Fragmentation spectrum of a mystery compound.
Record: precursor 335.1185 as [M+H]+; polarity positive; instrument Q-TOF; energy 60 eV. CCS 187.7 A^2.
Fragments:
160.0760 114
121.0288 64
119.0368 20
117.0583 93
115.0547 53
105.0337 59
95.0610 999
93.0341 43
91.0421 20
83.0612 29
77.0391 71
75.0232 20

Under [M+H]+, neutral M equals 335.1185 - 1.0073 = 334.1112 Da.
Within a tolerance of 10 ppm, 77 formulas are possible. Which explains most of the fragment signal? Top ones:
C10H13F3N8O2 -0.4 ppm, 100%
C15H16ClFN6 +1.0 ppm, 100%
C20H15FN2O2 -1.6 ppm, 100%
C15H18N4O3S +3.8 ppm, 100%
Fragment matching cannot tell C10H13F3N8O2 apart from C15H18N4O3S; the correct formula is C15H18N4O3S (+3.8 ppm, RDBE 9).
Fragment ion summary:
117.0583 C8H7N+, loss of C7H12N3O3S
105.0337 C7H5O+, loss of C8H14N4O2S; benzoyl
95.0610 C5H7N2+, loss of C10H12N2O3S
77.0391 C6H5+, loss of C9H14N4O3S; phenyl
Structural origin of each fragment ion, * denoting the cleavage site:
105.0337 *C(=O)c1ccc(*)cc1
95.0610 *Cc1nccn1C
77.0391 *c1ccc(*)cc1
The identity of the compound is C=CCNS(=O)(=O)c1ccc(C(=O)NCc2nccn2C)cc1, formula C15H18N4O3S.
